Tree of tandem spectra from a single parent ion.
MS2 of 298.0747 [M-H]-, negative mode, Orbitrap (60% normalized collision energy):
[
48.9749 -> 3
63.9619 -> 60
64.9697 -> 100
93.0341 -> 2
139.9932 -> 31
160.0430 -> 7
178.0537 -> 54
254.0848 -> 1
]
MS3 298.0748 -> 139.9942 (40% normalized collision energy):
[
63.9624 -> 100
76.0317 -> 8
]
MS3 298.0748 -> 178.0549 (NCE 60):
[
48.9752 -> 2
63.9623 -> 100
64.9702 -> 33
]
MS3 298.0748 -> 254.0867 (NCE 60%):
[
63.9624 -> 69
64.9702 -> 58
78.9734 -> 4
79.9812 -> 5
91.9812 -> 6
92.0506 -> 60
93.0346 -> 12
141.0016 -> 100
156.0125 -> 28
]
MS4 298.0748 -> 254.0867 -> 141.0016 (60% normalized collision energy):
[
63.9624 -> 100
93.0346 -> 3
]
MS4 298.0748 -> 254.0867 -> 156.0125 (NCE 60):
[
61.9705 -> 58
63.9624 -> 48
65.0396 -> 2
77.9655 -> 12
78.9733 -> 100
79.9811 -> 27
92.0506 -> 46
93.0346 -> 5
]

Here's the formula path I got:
C13H16NO5S- -(C7H12NO3)-> C6H4O2S-
C13H16NO5S- -(C7H4O2)-> C6H12NO3S-
C13H16NO5S- -(CO2)-> C12H16NO3S- -(C6H11NO)-> C6H5O2S-
C13H16NO5S- -(CO2)-> C12H16NO3S- -(C6H10O)-> C6H6NO2S-
- Formula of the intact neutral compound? C13H17NO5S
- Identify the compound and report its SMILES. c1cc(S(=O)(=O)NCC2CCOCC2)ccc1C(=O)O
